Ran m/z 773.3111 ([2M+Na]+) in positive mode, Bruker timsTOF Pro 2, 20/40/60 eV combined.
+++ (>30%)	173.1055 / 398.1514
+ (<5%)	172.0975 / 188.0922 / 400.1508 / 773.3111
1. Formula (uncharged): C19H25N3O3S
2. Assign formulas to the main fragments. 173.1055 C9H14N2Na+
3. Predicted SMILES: CCc1nc(S(=O)(=O)N2CCOc3c(C)cc(C)cc32)cn1CC1CC1
4. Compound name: 4-{[1-(cyclopropylmethyl)-2-ethyl-1H-imidazol-4-yl]sulfonyl}-6,8-dimethyl-3,4-dihydro-2H-1,4-benzoxazine
